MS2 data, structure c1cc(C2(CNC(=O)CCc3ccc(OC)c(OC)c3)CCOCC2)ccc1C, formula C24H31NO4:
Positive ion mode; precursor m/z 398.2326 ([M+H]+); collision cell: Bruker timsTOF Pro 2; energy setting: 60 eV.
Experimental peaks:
{91.0545, 60}
{105.0702, 339}
{107.0496, 157}
{128.0624, 165}
{130.0776, 41}
{135.0445, 56}
{136.0516, 42}
{142.0779, 57}
{143.0858, 216}
{145.1011, 67}
{151.0759, 999}
{156.0939, 67}
